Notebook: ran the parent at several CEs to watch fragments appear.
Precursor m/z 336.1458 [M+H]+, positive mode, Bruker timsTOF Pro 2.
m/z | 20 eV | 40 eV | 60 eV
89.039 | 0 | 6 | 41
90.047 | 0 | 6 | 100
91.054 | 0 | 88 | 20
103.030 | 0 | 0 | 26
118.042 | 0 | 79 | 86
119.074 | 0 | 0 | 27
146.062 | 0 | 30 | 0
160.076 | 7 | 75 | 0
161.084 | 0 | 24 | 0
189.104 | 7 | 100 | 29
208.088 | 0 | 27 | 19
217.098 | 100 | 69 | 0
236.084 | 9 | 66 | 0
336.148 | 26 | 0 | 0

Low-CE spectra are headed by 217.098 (C12H13N2O2+); high-CE spectra are headed by 90.047 (C7H6+).
fragments	236.084 C14H10N3O+, 217.098 C12H13N2O2+, 208.088 C13H10N3+, 189.104 C11H13N2O+, 160.076 C10H10NO+, 146.062 C9H8NO+, 119.074 C8H9N+, 103.030 C6H3N2+
formula	C18H17N5O2
smiles	N#Cc1ccnc(NCc2ccc(C(=O)N3CCNC(=O)C3)cc2)c1
